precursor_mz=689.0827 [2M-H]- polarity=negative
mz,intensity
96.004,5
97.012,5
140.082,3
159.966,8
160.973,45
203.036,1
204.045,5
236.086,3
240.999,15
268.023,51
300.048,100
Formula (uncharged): C12H15N3O5S2
Structure, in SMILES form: COCCn1cc(NS(=O)(=O)c2cc(C(=O)O)sc2C)cn1
Title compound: 4-{[1-(2-methoxyethyl)-1H-pyrazol-4-yl]sulfamoyl}-5-methylthiophene-2-carboxylic acid
Instrument: Bruker timsTOF Pro 2
CE: 60 eV
Collision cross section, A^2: 233.7
